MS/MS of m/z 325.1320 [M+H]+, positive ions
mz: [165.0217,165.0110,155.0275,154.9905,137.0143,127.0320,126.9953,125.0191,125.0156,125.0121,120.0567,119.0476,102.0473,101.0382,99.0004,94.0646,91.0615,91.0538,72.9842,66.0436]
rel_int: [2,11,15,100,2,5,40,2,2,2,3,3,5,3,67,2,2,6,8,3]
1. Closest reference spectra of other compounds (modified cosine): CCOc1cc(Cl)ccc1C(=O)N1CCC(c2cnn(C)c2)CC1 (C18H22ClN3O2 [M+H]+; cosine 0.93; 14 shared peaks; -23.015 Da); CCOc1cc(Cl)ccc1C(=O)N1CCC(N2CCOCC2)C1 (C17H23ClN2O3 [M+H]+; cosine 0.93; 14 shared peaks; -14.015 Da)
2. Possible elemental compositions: C16H21ClN2O3 (+2.0 ppm), C15H21N2O4P (+2.6 ppm), C22H16N2O (-4.8 ppm), C10H22ClN6O2P (+5.2 ppm); 49 CHNOPSFCl formulas within 10 ppm
3. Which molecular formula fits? C16H21ClN2O3
4. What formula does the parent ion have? C16H22ClN2O3+
5. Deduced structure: CCOc1cc(Cl)ccc1C(=O)N1CC2OCCN(C)C2C1
6. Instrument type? Bruker timsTOF Pro 2
7. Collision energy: 60 eV
8. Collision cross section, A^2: 203.0
